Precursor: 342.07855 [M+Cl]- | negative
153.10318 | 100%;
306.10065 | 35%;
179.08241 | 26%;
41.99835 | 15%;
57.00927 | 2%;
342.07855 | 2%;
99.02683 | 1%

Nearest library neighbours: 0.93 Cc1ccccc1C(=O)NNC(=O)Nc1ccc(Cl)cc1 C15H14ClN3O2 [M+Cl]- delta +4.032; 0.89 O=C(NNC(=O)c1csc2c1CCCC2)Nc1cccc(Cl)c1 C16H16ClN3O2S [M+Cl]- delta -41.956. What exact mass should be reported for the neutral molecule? 307.1088. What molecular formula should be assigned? C15H18ClN3O2. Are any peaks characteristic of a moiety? 41.99835 = cyanate. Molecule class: N-phenylureas. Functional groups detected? amide, urea, benzene ring, aryl chloride. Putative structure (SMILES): C1CCC2C(C1)C2C(=O)NNC(=O)Nc1ccc(Cl)cc1. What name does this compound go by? 2-(bicyclo[4.1.0]hept-7-ylcarbonyl)-N-(4-chlorophenyl)hydrazinecarboxamide. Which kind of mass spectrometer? Orbitrap ID-X, MSn scans merged into one pseudo-MS2. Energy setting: stepped or merged NCE 15/20/40/60.
